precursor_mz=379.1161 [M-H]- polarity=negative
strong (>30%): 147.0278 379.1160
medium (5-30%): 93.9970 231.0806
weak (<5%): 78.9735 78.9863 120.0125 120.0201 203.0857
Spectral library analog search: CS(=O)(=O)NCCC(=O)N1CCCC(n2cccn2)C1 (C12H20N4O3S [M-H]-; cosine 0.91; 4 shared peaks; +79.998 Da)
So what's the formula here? C18H24N2O3S2
Best-matching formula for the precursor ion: C18H23N2O3S2-
functional_groups: amide; sulfonamide; benzene ring; piperidine; thiophene
Structural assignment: Cc1ccc2sc(C(=O)N3CCCCC3CCNS(C)(=O)=O)cc2c1
Instrument: Bruker timsTOF Pro 2
CE: 20/40/60 eV combined
CCS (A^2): 190.5
